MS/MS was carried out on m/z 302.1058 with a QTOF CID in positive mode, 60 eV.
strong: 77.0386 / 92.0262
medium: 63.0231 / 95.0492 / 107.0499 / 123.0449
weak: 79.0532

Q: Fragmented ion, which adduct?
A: [M+H]+
Q: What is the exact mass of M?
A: 301.0984
Q: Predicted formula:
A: C13H19NO5S
Q: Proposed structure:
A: COc1ccc(S(=O)(=O)N(CC(=O)O)CC(C)C)cc1
